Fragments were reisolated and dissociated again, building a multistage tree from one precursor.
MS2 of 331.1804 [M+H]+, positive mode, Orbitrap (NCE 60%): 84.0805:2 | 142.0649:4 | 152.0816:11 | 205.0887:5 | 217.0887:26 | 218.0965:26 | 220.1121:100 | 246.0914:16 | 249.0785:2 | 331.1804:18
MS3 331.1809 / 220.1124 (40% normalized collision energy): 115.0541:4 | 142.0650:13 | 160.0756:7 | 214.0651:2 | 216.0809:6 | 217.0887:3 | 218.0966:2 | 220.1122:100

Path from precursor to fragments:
C22H23N2O+, minus C6H9NO gives C16H14N+
- Composition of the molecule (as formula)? C22H22N2O
- Give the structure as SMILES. c1ccc2c(C(=O)N3CCCCC3)c(C)c(-c3ccccc3)nc2c1
- Structure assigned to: (3-methyl-2-phenylquinolin-4-yl)(piperidin-1-yl)methanone
